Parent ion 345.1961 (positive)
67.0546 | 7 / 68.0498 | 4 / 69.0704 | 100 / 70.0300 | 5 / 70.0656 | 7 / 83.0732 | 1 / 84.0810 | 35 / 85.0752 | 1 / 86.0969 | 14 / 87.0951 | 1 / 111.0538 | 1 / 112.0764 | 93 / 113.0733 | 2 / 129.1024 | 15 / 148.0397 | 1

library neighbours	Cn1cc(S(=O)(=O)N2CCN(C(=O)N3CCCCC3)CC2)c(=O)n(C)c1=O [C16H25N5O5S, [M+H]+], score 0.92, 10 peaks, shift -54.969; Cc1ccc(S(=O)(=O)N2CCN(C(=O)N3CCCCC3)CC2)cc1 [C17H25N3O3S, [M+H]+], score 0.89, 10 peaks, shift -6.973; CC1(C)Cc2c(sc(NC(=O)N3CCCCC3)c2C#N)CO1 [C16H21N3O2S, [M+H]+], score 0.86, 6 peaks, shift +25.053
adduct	[M+H]+
formula	C15H28N4O3S
groups	sulfonamide, urea, piperidine, piperazine
name	1-(piperidine-1-carbonyl)-4-(piperidine-1-sulfonyl)piperazine
smiles	O=C(N1CCCCC1)N1CCN(S(=O)(=O)N2CCCCC2)CC1
instrument	Bruker timsTOF Pro 2
collision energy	60 eV
ccs	177.0
